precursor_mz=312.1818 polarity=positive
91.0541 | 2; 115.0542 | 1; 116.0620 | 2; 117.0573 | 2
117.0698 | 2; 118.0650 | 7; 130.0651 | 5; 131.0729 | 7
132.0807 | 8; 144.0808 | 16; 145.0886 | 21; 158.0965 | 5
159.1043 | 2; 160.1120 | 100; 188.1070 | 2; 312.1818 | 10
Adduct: [M+H]+
Formula: C17H21N5O
Smiles: CN(C)c1ccc(C2(C(=O)N3CC(n4cncn4)C3)CC2)cc1
Instrument: Orbitrap ID-X
Collision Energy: stepped or merged NCE 15/20/30/60
